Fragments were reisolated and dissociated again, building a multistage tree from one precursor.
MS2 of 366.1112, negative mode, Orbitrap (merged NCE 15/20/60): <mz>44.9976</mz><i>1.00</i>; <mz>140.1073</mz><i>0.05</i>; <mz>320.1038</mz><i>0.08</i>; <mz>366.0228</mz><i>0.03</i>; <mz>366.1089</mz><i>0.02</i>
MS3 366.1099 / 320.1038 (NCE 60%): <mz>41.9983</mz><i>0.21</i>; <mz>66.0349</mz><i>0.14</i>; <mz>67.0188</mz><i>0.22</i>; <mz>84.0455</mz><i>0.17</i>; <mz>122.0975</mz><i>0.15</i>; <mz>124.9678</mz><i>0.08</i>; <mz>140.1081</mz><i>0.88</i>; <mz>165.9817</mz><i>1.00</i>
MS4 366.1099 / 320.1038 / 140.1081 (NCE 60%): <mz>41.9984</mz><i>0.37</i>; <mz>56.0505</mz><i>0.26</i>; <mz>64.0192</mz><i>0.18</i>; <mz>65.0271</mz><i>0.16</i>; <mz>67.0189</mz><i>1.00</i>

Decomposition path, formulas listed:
C14H19F3N3O3S-, minus CH2O2 gives C13H17F3N3OS-, minus C5H3F3N2S gives C8H14NO-
Which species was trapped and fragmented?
[M+HCOO]-
Molecular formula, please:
C13H18F3N3OS
Any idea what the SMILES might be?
CC(C)(C)NC(=O)C1CCN(c2nc(C(F)(F)F)cs2)C1
